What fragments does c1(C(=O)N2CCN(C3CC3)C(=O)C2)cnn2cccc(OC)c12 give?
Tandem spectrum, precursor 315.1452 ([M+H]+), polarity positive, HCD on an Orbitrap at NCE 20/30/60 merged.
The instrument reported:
56.049	2
79.042	2
139.086	35
160.027	10
175.050	100
178.037	27
315.146	16
